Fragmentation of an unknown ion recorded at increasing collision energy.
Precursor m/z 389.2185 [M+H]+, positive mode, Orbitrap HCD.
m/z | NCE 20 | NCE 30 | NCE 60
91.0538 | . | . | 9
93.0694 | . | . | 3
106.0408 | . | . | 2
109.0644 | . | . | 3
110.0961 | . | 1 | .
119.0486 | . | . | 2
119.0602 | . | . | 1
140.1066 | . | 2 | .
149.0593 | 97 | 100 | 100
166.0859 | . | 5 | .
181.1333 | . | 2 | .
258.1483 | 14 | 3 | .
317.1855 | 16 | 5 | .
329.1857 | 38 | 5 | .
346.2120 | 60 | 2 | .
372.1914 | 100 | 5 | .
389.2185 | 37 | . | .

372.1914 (C20H26N3O4+) is most intense at low collision energy but is overtaken by 149.0593 (C9H9O2+) at high collision energy.
1. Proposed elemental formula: C20H28N4O4
2. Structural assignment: COc1cc(C)ccc1C(=O)N1CCC2(NC(=O)CCNC(N)=O)CCCC12
